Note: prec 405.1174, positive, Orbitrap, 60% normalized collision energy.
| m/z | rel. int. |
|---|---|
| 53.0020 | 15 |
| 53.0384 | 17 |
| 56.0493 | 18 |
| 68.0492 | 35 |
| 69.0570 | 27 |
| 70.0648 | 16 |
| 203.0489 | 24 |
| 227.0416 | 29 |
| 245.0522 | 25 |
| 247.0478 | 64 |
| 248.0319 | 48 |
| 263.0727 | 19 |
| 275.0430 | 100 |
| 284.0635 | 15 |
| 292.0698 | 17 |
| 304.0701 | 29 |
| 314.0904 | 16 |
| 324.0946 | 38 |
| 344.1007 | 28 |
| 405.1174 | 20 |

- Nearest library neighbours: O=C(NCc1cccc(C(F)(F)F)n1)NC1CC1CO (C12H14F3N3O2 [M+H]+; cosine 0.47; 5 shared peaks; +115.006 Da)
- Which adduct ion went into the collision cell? [M+H]+
- Assigned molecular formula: C19H15F3N4O3
- Precursor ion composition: C19H16F3N4O3+
- What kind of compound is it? Diazanaphthalenes / Naphthyridines
- Which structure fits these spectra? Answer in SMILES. NC1CCN(c2nc3c(cc2F)c(=O)c(C(=O)O)cn3-c2ccc(F)cc2F)C1
- Give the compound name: Tosufloxacin
